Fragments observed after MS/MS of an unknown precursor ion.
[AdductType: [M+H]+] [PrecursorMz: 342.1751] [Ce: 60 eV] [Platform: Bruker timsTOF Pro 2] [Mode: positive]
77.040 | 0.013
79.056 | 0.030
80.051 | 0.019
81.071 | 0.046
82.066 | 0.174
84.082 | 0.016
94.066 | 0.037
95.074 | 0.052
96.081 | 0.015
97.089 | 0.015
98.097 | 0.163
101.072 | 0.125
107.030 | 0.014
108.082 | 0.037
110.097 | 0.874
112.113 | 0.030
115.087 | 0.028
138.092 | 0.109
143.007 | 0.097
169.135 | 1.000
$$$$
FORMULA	C17H25ClFN3O
NAME	2-[4-({[(2-chloro-5-fluorophenyl)methyl](methyl)amino}methyl)piperidin-1-yl]-N-methylacetamide
SMILES	CNC(=O)CN1CCC(CN(C)Cc2cc(F)ccc2Cl)CC1
